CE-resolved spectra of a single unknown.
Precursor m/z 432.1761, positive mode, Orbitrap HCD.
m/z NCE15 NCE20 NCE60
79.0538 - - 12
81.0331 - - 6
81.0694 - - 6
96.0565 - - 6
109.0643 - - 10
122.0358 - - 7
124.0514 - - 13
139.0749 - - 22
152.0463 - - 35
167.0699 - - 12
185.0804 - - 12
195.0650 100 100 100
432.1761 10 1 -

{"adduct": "[M+H]+", "fragments": "195.0650 C10H11O4+, 167.0699 C9H11O3+, 139.0749 C8H11O2+", "formula": "C21H25N3O7", "smiles": "COc1cc(C(=O)Nc2cc(C(=O)N3CCOCC3)cn(C)c2=O)cc(OC)c1OC"}
